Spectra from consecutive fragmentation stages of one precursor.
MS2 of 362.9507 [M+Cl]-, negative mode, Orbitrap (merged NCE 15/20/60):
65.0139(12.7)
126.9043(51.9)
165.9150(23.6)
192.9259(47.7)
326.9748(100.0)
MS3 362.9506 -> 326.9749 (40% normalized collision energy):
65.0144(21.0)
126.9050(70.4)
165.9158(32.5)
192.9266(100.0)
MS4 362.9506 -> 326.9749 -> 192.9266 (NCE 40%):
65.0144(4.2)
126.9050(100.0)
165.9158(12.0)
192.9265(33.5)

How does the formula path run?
C10H9ClIN4O- -(ClH)-> C10H8IN4O- -(C7H6N2O)-> C3H2IN2-
formula	C10H9IN4O
name	4-iodo-N-(2-pyridinylmethyl)-1H-pyrazole-3-carboxamide
smiles	O=C(NCc1ccccn1)c1[nH]ncc1I
